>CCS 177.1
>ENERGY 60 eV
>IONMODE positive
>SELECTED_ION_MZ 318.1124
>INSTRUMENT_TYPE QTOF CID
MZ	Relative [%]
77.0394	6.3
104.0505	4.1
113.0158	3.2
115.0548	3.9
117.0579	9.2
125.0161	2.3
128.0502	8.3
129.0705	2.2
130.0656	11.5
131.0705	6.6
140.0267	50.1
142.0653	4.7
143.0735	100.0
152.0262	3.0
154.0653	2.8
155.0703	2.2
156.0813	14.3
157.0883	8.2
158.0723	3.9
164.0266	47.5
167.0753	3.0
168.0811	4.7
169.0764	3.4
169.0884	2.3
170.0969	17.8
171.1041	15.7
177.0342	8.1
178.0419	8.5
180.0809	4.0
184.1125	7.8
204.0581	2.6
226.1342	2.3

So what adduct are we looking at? [M+H]+
Label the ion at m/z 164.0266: C9H7ClN+
Predicted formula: C15H16ClN5O
What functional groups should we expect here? amide; benzene ring; aryl chloride
Predicted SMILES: O=C(Cn1cnnn1)N1CC2(CCCC2)c2cccc(Cl)c21
Annotated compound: 1-{7'-chloro-1',2'-dihydrospiro[cyclopentane-1,3'-indol]-1'-yl}-2-(1H-1,2,3,4-tetrazol-1-yl)ethan-1-one
